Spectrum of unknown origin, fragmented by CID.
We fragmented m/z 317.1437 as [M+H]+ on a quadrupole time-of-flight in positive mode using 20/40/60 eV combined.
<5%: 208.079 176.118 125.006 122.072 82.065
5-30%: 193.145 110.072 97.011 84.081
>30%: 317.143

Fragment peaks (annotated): 208.079 C11H14NOS+, 193.145 C10H17N4+, 125.006 C6H5OS+, 122.072 C6H8N3+, 110.072 C5H8N3+, 97.011 C5H5S+, 84.081 C5H10N+, 82.065 C5H8N+. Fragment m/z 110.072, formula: C5H8N3+. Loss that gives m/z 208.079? C5H7N3. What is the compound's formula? C16H20N4OS. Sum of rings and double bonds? 9. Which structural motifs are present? amide; aniline nitrogen; piperidine; thiophene. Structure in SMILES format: Cc1ccc(NC2CCN(C(=O)Cc3cccs3)CC2)nn1.
